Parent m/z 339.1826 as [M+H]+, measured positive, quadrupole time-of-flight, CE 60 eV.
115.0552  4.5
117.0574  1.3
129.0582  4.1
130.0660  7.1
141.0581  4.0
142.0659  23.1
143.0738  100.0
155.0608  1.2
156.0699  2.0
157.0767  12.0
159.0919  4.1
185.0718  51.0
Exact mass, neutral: 338.1743. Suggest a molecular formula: C19H22N4O2. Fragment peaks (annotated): 185.0718 C11H9N2O+; 157.0767 C10H9N2+; 143.0738 C10H9N+; 142.0659 C10H8N+; 130.0660 C9H8N+. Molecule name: 3-[(3,5-diethyl-1,2-oxazol-4-yl)methyl]-1-[(quinolin-6-yl)methyl]urea. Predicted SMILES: CCc1noc(CC)c1CNC(=O)NCc1ccc2ncccc2c1.
